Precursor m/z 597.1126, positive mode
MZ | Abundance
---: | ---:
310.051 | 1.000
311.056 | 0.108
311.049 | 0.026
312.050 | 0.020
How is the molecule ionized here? [2M+Na]+
What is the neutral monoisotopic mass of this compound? 287.0616
Identify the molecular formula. C15H13NO3S
Which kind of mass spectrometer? Bruker timsTOF Pro 2
Collision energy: stepped 20/40/60 eV
Collision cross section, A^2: 241.0
